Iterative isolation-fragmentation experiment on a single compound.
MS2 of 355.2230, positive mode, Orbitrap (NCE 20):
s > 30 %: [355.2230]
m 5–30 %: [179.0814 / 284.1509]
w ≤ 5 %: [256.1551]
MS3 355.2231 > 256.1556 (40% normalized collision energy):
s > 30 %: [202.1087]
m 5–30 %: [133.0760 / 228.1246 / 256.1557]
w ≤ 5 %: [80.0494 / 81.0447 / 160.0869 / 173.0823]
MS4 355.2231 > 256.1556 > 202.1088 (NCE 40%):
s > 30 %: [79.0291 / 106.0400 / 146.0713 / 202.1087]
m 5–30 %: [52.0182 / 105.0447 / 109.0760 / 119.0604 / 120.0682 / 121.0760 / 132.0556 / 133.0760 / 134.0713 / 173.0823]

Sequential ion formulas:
C19H27N6O+ -(C5H9NO)-> C14H18N5+ -(C4H6)-> C10H12N5+
Q: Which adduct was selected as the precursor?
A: [M+H]+
Q: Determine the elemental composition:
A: C19H26N6O
Q: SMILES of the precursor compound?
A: Cc1cc(C)n(-c2cncc(N3CCC(C(=O)N4CCCC4)CC3)n2)n1
